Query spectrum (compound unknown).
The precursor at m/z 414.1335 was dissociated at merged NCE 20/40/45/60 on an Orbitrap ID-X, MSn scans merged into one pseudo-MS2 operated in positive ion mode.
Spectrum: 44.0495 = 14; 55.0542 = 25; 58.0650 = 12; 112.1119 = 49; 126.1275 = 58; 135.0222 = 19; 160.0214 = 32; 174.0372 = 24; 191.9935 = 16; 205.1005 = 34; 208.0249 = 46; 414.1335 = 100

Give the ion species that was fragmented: [M+H]+. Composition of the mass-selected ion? C18H28N3O2S3+. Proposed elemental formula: C18H27N3O2S3. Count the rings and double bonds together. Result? 7. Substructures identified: tertiary amine; sulfonamide; piperidine; thiophene; thiazole. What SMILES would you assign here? CC(C)c1csc(-c2ccc(S(=O)(=O)NCCN3CCCCC3C)s2)n1. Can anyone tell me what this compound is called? N-[2-(2-METHYLPIPERIDIN-1-YL)ETHYL]-5-[4-(PROPAN-2-YL)-1,3-THIAZOL-2-YL]THIOPHENE-2-SULFONAMIDE.
